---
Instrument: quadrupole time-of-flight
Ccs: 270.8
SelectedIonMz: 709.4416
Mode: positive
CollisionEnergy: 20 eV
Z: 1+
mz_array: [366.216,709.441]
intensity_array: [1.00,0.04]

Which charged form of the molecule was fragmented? [2M+Na]+
Neutral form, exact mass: 343.2260
MolecularFormula: C20H29N3O2
Which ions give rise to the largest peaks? 366.216 C20H29N3NaO2+
